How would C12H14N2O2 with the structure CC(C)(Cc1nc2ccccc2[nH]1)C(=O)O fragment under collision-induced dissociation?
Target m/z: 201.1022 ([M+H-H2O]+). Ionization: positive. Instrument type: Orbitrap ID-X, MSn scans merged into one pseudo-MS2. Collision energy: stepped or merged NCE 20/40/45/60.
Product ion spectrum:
54.0335 3
55.0540 6
65.0385 8
77.0385 3
92.0493 10
95.0490 4
104.0493 4
118.0524 3
119.0601 8
131.0602 17
132.0680 25
133.0758 6
145.0757 4
156.0681 5
157.0758 21
158.0836 31
173.1072 89
201.1019 100
